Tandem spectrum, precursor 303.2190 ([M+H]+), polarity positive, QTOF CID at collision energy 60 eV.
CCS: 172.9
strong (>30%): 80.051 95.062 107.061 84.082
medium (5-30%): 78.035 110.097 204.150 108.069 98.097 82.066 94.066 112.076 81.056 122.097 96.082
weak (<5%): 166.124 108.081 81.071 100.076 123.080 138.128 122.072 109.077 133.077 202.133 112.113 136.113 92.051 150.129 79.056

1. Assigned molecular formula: C17H26N4O
2. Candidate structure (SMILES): Nc1cc(CN2CCC(CN3CCCCC3=O)CC2)ccn1
3. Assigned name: 1-({1-[(2-aminopyridin-4-yl)methyl]piperidin-4-yl}methyl)piperidin-2-one
